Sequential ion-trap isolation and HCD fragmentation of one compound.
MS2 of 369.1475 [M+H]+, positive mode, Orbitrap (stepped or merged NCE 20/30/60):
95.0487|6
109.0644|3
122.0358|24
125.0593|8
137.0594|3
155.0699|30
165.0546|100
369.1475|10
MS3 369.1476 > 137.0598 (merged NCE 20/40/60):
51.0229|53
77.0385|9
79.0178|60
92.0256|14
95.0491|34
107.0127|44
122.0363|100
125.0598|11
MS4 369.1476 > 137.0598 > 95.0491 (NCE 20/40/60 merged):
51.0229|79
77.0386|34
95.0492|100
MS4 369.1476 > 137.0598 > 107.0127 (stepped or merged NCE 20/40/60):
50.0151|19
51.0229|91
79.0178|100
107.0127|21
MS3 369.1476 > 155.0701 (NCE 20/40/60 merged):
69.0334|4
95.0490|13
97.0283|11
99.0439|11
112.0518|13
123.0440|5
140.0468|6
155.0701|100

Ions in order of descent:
C17H25N2O5S+ -(C9H16N2O3S)-> C8H9O2+ -(C2H2O)-> C6H7O+
C17H25N2O5S+ -(C9H16N2O3S)-> C8H9O2+ -(C2H6)-> C6H3O2+
FORMULA	C17H24N2O5S
SMILES	COc1cc(OC)cc(C(=O)N2CCN(C3CCS(=O)(=O)C3)CC2)c1
